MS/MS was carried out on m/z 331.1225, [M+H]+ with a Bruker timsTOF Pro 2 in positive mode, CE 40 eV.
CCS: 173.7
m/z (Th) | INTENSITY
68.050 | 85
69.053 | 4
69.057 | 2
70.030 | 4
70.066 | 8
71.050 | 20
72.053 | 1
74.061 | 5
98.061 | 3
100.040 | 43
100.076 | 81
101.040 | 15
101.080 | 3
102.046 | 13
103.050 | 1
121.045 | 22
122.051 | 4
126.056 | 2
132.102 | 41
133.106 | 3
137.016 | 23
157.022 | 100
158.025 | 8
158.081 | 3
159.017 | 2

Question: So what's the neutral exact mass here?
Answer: 330.1146
Question: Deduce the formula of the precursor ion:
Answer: C15H21ClFN2O3+
Question: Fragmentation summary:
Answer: 157.022 C8H7ClF+, 132.102 C6H14NO2+, 100.076 C5H10NO+, 100.040 C4H6NO2+, 68.050 C4H6N+
Question: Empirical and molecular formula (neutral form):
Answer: C15H20ClFN2O3
Question: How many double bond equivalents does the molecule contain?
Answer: 6
Question: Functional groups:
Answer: methoxy; urea; benzene ring; pyrrolidine; aryl fluoride; aryl chloride
Question: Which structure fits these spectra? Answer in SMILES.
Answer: C1C(OC)C(OC)CN1C(=O)NC(C)c1c(F)cccc1Cl
